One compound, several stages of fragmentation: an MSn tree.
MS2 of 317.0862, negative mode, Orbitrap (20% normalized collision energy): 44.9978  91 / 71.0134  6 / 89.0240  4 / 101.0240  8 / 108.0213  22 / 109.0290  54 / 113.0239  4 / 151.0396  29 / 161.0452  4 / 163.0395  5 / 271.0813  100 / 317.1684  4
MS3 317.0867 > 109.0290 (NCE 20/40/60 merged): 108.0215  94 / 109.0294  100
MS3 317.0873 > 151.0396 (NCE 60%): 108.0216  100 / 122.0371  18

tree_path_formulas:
C13H17O9- -(C7H12O7)-> C6H5O2-
C13H17O9- -(C5H10O6)-> C8H7O3-
ADDUCT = [M+HCOO]-
FORMULA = C12H16O7
CLASS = Carbohydrates and carbohydrate conjugates
SMILES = OCC1OC(Oc2ccc(O)cc2)C(O)C(O)C1O
REPORTED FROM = Arctostaphylos uva-ursi, Pyrus communis and others
